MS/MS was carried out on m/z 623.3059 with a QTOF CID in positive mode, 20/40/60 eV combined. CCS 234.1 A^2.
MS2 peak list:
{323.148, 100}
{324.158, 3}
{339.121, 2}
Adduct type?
[2M+Na]+
Determine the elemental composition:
C16H20N4O2
Formula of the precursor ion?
C32H40N8NaO4+
Exercise: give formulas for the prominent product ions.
323.148 C16H20N4NaO2+
